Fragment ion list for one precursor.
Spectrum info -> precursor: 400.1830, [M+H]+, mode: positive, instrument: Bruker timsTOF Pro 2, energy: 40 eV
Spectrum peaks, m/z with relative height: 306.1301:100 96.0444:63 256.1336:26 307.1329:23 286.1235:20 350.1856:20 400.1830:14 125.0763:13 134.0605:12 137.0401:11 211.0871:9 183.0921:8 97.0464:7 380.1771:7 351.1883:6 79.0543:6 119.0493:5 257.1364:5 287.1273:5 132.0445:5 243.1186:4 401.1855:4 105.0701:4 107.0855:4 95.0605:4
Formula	C22H23F2N3O2
Groups	amide, benzene ring, pyridine
Smiles	O=C(Nc1ccncc1)c1ccc(CNC(=O)C2CCCC3(C2)CC3(F)F)cc1
Name	1,1-difluoro-N-({4-[(pyridin-4-yl)carbamoyl]phenyl}methyl)spiro[2.5]octane-5-carboxamide
